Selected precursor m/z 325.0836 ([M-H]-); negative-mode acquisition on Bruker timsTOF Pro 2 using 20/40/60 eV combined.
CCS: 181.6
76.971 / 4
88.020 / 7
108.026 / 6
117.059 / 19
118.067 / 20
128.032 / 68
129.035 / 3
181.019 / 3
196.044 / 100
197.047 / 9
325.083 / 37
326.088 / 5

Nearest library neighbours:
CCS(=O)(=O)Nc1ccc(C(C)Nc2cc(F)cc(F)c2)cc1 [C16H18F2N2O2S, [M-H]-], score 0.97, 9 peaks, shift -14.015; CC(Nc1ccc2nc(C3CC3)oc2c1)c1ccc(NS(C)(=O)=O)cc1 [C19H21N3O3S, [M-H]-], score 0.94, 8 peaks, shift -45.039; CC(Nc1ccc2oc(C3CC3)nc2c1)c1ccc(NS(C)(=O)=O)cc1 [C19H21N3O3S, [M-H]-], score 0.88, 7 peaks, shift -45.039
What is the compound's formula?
C15H16F2N2O2S
Can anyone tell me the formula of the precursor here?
C15H15F2N2O2S-
Write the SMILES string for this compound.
CC(Nc1ccc(F)c(F)c1)c1ccc(NS(C)(=O)=O)cc1
